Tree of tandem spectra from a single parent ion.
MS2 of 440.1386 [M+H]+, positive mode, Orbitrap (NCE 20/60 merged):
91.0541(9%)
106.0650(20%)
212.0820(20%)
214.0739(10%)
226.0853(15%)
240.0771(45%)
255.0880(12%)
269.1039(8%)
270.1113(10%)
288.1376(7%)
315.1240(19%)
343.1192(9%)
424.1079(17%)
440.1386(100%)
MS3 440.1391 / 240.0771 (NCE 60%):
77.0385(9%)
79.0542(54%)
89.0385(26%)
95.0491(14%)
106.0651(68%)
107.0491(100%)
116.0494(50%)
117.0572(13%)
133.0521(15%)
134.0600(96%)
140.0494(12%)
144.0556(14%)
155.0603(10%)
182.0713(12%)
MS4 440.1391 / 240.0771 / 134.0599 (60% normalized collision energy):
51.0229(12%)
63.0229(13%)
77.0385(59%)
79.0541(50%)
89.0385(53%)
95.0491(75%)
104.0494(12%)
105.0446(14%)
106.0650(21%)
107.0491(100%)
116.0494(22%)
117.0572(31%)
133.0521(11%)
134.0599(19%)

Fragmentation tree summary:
C21H22N5O4S+, minus C8H12N2O2S gives C13H10N3O2+
Formula	C21H21N5O4S
Smiles	COc1ccc(-c2cnc3ccc(NCc4ccc(S(N)(=O)=O)cc4)nn23)cc1OC
Name	IRAK inhibitor 3
